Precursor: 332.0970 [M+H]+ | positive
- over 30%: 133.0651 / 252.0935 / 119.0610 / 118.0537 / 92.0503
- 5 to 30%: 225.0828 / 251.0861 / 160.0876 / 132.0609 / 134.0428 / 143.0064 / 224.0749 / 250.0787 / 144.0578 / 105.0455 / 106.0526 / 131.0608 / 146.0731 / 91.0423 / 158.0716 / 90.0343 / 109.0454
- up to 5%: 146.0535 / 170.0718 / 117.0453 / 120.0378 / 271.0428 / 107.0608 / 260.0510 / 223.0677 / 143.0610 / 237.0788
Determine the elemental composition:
C17H15ClFN3O
Signature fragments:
109.0454 = fluorobenzyl
In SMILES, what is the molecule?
Fc1ccc(C2CN(c3nc4ccccc4[nH]3)CCO2)c(Cl)c1
MS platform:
Bruker timsTOF Pro 2
CE:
60 eV
Collision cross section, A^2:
175.1
